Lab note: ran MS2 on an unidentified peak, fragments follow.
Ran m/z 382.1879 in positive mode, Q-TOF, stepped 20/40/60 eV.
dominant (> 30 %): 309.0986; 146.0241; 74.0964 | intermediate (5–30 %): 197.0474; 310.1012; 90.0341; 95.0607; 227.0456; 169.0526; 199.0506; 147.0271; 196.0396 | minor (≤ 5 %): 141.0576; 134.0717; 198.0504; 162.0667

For [M+H]+ the neutral molecule weighs 382.1879 - 1.0073 = 381.1806.
Even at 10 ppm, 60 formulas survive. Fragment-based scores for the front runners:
C20H23N5O3 +1.4 ppm, 91%
C15H24ClN9O +3.6 ppm, 93%
C14H24N9O2P +4.1 ppm, 91%
Coverage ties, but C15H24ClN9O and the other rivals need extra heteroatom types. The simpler C20H23N5O3 is right (+1.4 ppm; RDBE 12).
Can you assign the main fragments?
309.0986 C16H13N4O3+, loss of diethylamine (C4H11N)
227.0456 C12H7N2O3+, loss of C8H17N3
169.0526 C9H5N4+, loss of C11H19NO3
146.0241 C8H4NO2+, loss of C12H20N4O
95.0607 C5H7N2+, loss of C15H17N3O3
90.0341 C6H4N+, loss of C14H20N4O3
74.0964 C4H12N+, loss of C16H12N4O3
Substructures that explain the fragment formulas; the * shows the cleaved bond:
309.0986 *C(=O)c1ccccc1NC(=O)c1cc(Cn2cc(C)cn2)on1
227.0456 *Cc1cc(C(=O)Nc2ccccc2C(*)=O)no1
146.0241 *C(=O)Nc1ccccc1C(*)=O
95.0607 *Cn1cc(C)cn1
The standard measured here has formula C20H23N5O3 and structure CCN(CC)C(=O)c1ccccc1NC(=O)c1cc(Cn2cc(C)cn2)on1.
